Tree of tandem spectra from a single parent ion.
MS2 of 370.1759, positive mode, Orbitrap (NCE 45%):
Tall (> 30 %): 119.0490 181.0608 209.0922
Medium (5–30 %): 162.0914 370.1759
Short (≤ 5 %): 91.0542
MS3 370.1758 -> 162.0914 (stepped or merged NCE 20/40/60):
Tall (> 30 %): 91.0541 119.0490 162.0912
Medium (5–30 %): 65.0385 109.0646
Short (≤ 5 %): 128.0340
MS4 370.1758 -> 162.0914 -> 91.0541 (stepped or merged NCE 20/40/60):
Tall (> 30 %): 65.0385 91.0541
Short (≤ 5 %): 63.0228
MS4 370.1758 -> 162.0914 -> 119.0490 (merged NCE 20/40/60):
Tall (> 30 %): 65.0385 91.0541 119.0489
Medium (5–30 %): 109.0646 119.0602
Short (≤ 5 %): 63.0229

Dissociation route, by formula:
C20H24N3O4+ -(C10H12N2O3)-> C10H12NO+ -(C3H5NO)-> C7H7+
C20H24N3O4+ -(C10H12N2O3)-> C10H12NO+ -(C2H5N)-> C8H7O+
1. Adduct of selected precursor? [M+H]+
2. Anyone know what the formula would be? C20H23N3O4
3. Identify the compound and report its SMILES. CCOc1cn2c(cc1=O)C(=O)N(CCNC(=O)c1ccccc1C)CC2
